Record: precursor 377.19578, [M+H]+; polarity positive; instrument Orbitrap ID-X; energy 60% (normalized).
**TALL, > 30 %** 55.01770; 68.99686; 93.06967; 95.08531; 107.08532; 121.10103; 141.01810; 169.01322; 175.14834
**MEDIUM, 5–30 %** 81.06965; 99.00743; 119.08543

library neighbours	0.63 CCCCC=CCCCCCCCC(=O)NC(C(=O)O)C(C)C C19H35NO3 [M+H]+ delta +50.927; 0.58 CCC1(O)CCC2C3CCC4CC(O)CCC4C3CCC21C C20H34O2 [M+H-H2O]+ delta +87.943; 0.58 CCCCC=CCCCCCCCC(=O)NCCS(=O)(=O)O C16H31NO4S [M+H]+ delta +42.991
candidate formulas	C21H28O6 (-0.2 ppm), C11H26F2N6O6 (+0.8 ppm), C13H31F2N4O2PS (+3.1 ppm), C18H20N10 (+3.4 ppm), C22H29FO2S (+3.4 ppm); 35 CHNOPSFCl formulas within 5 ppm
formula	C21H28O6
fragments	175.14834 C13H19+; 169.01322 C7H5O5+; 95.08531 C7H11+
rdbe	8
smiles	CC12CCC3C(C)(C)C(O)CCC3(C)C1Cc1c(oc(C(=O)O)cc1=O)O2
